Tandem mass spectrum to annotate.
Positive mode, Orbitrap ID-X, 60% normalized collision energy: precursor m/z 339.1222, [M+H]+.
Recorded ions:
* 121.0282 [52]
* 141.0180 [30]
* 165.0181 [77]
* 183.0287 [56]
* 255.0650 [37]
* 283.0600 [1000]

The [M+H]+ assignment implies a neutral mass of 339.1222 - 1.0073 = 338.1149 Da.
5 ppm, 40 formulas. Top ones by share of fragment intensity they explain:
C10H16F2N6O5 -0.3 ppm, 94%
C18H20F2O2S -0.8 ppm, 100%
C9H22F3N4O2PS -1.2 ppm, 96%
C20H18O5 -1.5 ppm, 100%
C11H20FN4O5P -1.8 ppm, 94%
Parsimony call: C20H18O5 (-1.5 ppm, RDBE 12) beats C18H20F2O2S, which covers the fragments equally but needs more heteroatom kinds.
Annotated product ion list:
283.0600 C16H11O5+, loss of C4H8
255.0650 C15H11O4+, loss of C5H8O
Assign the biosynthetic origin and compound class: Shikimates and Phenylpropanoids > Isoflavonoids > Isoflavones
Annotated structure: Dihydroalpinumisoflavone (C20H18O5), CC1(C)CCc2c(cc3occ(-c4ccc(O)cc4)c(=O)c3c2O)O1
